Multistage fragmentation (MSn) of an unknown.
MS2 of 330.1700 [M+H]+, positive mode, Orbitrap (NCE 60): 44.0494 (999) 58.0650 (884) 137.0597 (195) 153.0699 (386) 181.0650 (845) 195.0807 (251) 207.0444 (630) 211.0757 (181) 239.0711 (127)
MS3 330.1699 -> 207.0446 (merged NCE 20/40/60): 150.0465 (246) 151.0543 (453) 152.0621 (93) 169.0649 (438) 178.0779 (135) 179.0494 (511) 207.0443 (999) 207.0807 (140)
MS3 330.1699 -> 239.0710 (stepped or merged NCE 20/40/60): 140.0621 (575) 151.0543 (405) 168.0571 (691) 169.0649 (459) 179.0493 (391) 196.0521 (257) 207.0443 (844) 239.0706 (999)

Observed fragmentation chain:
C19H24NO4+ -(C5H17NO2)-> C14H7O2+
C19H24NO4+ -(C4H13NO)-> C15H11O3+
Formula	C19H23NO4
Class	Morphinans
Smiles	COC1=CC2C3Cc4ccc(OC)c(O)c4C2(CCN3C)CC1=O
Name	Sinomenine
